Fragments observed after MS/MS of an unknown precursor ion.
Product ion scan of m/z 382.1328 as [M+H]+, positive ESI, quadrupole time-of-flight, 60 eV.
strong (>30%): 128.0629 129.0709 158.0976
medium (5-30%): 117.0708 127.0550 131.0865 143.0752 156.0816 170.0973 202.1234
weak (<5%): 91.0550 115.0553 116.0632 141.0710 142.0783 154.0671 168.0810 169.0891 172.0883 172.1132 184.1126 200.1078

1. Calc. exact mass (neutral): 381.1244
2. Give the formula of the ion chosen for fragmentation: C21H21ClN3O2+
3. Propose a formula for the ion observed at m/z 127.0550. C10H7+
4. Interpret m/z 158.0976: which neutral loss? C10H9ClN2O2
5. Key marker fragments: 91.0550 = benzyl/tropylium
6. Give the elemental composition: C21H20ClN3O2
7. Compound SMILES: C1COC2(CCc3ccccc32)CN1Cc1nc(-c2ccc(Cl)cc2)no1
